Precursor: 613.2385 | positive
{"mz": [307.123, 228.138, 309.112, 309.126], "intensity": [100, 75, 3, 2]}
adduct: [2M+H]+
formula: C14H18N4O2S
rdbe: 8
instrument: Bruker timsTOF Pro 2
collision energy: 60 eV
ccs: 235.8
